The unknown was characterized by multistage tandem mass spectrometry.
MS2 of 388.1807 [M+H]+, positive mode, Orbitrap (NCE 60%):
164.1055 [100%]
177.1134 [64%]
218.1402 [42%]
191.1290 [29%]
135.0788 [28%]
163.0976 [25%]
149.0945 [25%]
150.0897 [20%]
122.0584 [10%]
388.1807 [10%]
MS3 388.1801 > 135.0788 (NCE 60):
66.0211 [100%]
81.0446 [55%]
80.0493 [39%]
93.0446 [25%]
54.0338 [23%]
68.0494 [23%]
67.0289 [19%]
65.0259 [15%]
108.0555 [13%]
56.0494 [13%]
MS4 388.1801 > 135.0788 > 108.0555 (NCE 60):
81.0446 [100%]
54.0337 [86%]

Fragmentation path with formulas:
C19H26N5O2S+ -(C12H17N2O2S)-> C7H9N3+ -(C2H3)-> C5H6N3+
MolecularFormula: C19H25N5O2S. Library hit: 1-(3,4-DIMETHYLBENZENESULFONYL)-4-{2-METHYL-2H,3H-IMIDAZO[1,2-C]PYRIMIDIN-7-YL}PIPERAZINE. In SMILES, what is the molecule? Cc1ccc(S(=O)(=O)N2CCN(C3=CC4=NC(C)CN4C=N3)CC2)cc1C.
